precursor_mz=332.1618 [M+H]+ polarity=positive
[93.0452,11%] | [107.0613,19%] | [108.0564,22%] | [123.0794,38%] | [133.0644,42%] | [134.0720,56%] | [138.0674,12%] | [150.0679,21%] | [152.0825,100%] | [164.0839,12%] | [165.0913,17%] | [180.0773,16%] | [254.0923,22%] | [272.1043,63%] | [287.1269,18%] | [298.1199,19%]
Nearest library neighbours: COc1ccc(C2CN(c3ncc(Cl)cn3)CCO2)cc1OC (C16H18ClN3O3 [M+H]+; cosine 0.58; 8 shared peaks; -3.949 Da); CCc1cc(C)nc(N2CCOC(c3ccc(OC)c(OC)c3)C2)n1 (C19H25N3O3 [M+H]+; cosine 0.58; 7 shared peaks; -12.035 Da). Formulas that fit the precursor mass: C17H21N3O4 (+4.0 ppm), C13H27ClFNO5 (-5.0 ppm), C13H25F3NO3P (+6.4 ppm), C14H22F5NO2 (-7.7 ppm); 43 CHNOPSFCl formulas within 10 ppm. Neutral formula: C17H21N3O4. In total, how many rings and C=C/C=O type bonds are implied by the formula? 9. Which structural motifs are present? alcohol; methoxy; benzene ring; morpholine; pyrimidine. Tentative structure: c1cc(OC)c(OC)cc1C1CN(c2nccc(CO)n2)CCO1. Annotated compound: {2-[2-(3,4-dimethoxyphenyl)morpholin-4-yl]pyrimidin-4-yl}methanol. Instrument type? Bruker timsTOF Pro 2. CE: 40 eV.
